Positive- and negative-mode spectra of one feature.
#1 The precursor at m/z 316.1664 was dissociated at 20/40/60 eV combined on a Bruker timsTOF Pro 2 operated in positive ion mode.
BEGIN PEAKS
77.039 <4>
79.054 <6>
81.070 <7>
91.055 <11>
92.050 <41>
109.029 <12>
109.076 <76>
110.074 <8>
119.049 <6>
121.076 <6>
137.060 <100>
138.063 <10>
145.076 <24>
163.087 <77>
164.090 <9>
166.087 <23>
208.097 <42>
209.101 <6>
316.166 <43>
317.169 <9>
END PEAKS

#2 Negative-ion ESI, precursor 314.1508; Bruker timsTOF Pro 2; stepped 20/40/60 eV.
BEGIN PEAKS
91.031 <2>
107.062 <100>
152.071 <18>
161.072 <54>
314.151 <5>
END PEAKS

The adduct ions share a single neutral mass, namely 315.1591 from 316.1664 as [M+H]+, 315.1581 from 314.1508 as [M-H]-.
Q: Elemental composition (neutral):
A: C17H21N3O3
Q: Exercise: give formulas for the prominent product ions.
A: from the [M+H]+ precursor, 208.097 C11H14NO3+, 163.087 C9H11N2O+, 137.060 C8H9O2+, 109.076 C6H9N2+, 92.050 C6H6N+
Q: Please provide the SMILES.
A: Cc1cccc(NC(=O)CCNC(=O)c2occc2C(C)C)n1
Q: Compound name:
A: N-(6-methylpyridin-2-yl)-3-{[3-(propan-2-yl)furan-2-yl]formamido}propanamide
